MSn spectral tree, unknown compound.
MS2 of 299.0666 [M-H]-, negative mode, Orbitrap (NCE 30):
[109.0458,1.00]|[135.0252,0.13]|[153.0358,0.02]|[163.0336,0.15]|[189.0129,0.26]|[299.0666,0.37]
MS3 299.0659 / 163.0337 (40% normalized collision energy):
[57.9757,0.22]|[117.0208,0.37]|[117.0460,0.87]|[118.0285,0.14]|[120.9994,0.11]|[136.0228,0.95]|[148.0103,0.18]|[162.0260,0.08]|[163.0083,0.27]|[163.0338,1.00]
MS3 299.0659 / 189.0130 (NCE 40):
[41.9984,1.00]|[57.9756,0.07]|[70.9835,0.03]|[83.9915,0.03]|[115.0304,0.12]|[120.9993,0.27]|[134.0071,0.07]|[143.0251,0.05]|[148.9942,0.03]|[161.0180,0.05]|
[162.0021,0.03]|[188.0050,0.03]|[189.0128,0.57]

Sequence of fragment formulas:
C16H12FN2OS-, minus C8H5FO gives C8H7N2S-
C16H12FN2OS-, minus C7H7F gives C9H5N2OS-
formula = C16H13FN2OS
smiles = n1c(C)sc2cc(NC(=O)Cc3ccc(F)cc3)ccc12
